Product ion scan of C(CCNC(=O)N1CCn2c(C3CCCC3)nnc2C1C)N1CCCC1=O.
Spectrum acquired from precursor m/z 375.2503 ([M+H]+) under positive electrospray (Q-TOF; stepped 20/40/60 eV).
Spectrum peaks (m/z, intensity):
strong (>30%): 164.1187 207.1610 375.2515
medium (5-30%): 98.0607 126.0918 169.0976 233.1401
weak (<5%): 70.0660 96.0561 138.1031 212.1403
